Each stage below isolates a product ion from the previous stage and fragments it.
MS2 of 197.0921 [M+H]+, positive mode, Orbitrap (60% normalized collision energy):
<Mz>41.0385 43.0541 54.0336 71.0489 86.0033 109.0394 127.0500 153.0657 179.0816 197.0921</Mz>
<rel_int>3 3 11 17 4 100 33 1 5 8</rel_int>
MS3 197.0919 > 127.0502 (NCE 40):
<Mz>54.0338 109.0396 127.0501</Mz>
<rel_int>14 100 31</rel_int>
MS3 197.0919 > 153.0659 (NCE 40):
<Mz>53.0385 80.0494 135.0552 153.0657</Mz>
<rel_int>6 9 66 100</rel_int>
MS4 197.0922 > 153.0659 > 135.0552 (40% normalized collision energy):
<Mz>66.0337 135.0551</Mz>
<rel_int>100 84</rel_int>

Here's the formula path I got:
C9H13N2O3+ -(C4H6O)-> C5H7N2O2+
C9H13N2O3+ -(C2H4O)-> C7H9N2O2+ -(H2O)-> C7H7N2O+
{"formula": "C9H12N2O3", "smiles": "Cn1nc(C(=O)O)cc1C1CCCO1"}
